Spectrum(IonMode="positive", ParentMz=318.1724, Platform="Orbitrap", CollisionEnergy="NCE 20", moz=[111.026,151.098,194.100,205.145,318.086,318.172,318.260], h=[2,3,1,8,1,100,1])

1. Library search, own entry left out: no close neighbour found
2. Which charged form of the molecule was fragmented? [M+H]+
3. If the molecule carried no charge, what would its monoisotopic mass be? 317.1652
4. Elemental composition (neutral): C16H20FN5O
5. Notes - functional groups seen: pyridine, pyrrolidine, pyrimidine, aryl fluoride
6. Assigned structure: CN(C)c1ccnc(N2CCC(COc3ccc(F)cn3)C2)n1
